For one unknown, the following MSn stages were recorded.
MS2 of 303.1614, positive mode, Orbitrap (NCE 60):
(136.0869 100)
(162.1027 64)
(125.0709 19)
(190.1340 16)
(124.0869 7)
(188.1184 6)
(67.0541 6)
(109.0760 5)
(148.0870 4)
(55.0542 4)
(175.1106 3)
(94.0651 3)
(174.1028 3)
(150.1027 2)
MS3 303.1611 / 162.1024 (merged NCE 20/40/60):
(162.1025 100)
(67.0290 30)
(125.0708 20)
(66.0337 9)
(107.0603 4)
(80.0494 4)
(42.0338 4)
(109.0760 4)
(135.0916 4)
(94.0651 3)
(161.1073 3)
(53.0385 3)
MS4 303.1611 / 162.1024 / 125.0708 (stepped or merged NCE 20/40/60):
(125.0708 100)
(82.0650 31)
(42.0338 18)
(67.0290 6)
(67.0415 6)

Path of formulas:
C16H20FN4O+, minus C7H8FNO gives C9H12N3+
{"adduct": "[M+H]+", "formula": "C16H19FN4O", "smiles": "Cc1cc(C)nc(N2CCC(COc3ccc(F)cn3)C2)n1"}
